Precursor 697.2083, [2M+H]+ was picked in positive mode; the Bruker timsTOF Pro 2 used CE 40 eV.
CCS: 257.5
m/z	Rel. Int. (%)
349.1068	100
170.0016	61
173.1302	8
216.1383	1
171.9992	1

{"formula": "C16H17ClN4O3", "fragments": "170.0016 C7H5ClNO2+", "smiles": "COc1ncc(C(=O)N2CCC(c3nc(C4CC4)no3)C2)cc1Cl"}
